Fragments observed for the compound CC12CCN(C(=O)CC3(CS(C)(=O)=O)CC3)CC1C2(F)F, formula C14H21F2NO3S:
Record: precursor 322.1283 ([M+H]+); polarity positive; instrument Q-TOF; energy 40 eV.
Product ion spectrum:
LARGE (>30%): m/z 91.055	109.045 [C7H6F+]	111.061 [C7H8F+]	147.048 [C6H11O2S+]
MEDIUM (5-30%): m/z 67.055 [C5H7+]	81.001 [CH5O2S+]	82.066 [C5H8N+]	83.050 [C5H7O+]	84.058 [C5H8O+]	85.065 [C5H9O+]	95.030 [C6H4F+]	95.050	96.081 [C6H10N+]	97.045 [C6H6F+]	108.081	124.076 [C7H10NO+]	148.094 [C7H12F2N+]	154.067 [C8H9FNO+]	175.043 [C7H11O3S+]	192.139 [C12H18NO+]
CCS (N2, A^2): 167.4
